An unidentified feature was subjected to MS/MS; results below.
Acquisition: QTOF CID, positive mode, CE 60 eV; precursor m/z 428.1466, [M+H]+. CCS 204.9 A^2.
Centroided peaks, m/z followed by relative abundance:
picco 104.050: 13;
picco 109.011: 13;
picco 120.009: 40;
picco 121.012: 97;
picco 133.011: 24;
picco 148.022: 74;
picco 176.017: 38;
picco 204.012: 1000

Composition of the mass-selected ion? C22H26N3O2S2+. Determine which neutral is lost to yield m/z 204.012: C12H20N2S. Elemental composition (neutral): C22H25N3O2S2. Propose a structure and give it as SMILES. CC1CCN(C(CNC(=O)c2ccc(-c3cccs3)[nH]c2=O)c2cccs2)CC1.
